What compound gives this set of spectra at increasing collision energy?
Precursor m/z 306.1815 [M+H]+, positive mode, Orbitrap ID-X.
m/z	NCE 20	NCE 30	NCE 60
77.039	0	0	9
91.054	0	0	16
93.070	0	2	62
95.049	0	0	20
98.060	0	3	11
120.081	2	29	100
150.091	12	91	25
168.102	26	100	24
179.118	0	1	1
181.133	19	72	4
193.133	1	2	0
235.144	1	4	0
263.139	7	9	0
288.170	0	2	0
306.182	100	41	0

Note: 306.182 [C16H24N3O3+] is the top peak at low CE, replaced by 120.081 [C8H10N+] once the energy is high.
Q: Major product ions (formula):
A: 181.133 C10H17N2O+, 150.091 C9H12NO+, 120.081 C8H10N+, 98.060 C5H8NO+, 95.049 C6H7O+, 91.054 C7H7+
Q: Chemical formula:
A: C16H23N3O3
Q: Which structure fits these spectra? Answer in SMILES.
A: COc1c(C)cnc(CN(C)C(=O)C2CC(=O)N(C)C2)c1C
